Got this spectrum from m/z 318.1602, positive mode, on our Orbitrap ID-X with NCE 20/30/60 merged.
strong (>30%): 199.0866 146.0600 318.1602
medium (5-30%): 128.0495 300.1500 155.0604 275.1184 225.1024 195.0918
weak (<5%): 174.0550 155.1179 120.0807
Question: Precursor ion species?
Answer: [M+H]+
Question: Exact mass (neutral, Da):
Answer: 317.1528
Question: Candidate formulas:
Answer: C20H19N3O (+0.4 ppm), C12H20F5N3O (+0.9 ppm), C17H20FN3O2 (-3.3 ppm), C15H19F4N3 (+4.5 ppm); 15 CHNOPSFCl formulas within 5 ppm
Question: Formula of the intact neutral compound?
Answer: C20H19N3O
Question: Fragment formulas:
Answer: 300.1500 C20H18N3+; 275.1184 C18H15N2O+; 225.1024 C14H13N2O+; 199.0866 C12H11N2O+; 195.0918 C13H11N2+; 155.0604 C10H7N2+; 146.0600 C9H8NO+; 128.0495 C9H6N+
Question: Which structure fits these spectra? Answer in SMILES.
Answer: O=C(c1ccc2ccccc2n1)N1CCN(c2ccccc2)CC1
